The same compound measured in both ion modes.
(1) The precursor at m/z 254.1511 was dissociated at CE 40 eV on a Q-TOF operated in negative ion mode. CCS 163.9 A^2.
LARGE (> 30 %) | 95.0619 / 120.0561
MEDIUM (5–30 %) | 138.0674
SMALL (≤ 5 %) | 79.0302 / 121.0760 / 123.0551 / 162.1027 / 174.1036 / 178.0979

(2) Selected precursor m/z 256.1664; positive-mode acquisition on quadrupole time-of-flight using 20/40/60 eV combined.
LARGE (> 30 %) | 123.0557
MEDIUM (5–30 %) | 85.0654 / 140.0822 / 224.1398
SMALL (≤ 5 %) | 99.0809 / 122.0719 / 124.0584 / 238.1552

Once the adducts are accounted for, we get 255.1584 from 254.1511 as [M-H]-; 255.1591 from 256.1664 as [M+H]+.
1. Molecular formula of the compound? C12H21N3O3
2. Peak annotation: from the [M-H]- precursor, 162.1027 C9H12N3-; 138.0674 C6H8N3O-; 120.0561 C6H6N3-; 95.0619 C5H7N2-; 79.0302 C4H3N2-
3. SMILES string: COCC(C)(CCO)NC(=O)c1n[nH]c(C)c1C
